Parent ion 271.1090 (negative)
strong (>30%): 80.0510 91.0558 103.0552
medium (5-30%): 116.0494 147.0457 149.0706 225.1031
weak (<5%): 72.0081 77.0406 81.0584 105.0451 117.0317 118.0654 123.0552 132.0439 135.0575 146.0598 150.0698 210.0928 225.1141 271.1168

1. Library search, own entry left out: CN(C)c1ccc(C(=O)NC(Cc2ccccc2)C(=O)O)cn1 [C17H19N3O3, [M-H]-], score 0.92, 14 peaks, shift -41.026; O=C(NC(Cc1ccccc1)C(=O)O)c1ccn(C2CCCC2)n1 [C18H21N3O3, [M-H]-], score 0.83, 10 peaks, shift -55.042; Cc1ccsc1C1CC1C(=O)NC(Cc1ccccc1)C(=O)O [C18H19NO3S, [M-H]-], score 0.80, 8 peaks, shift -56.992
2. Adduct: [M-H]-
3. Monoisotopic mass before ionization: 272.1161
4. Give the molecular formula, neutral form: C15H16N2O3
5. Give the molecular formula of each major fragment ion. 103.0552 C8H7-, 91.0558 C7H7-, 80.0510 C5H6N-
6. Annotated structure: Cn1cccc1C(=O)NC(Cc1ccccc1)C(=O)O
7. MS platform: Bruker timsTOF Pro 2
8. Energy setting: 40 eV
9. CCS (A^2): 165.4
